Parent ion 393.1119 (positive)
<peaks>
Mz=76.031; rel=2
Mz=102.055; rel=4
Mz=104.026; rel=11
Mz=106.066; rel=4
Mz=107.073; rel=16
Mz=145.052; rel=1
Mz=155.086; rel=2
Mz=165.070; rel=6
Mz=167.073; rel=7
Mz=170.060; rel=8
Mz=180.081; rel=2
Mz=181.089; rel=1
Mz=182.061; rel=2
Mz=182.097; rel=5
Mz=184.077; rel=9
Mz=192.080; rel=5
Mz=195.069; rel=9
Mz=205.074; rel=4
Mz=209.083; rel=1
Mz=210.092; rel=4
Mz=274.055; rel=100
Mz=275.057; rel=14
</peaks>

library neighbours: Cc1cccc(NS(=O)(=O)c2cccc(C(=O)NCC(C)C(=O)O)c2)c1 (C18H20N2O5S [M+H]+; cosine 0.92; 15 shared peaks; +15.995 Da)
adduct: [M+H]+
neutral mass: 392.1042
formula: C18H20N2O6S
fragments: 274.055 C14H12NO3S+, 107.073 C7H9N+, 106.066 C7H8N+, 104.026 C7H4O+, 102.055 C4H8NO2+
smiles: COC(=O)C(CO)NC(=O)c1cccc(S(=O)(=O)Nc2cccc(C)c2)c1
instrument: Bruker timsTOF Pro 2
collision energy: 40 eV
ccs: 191.3
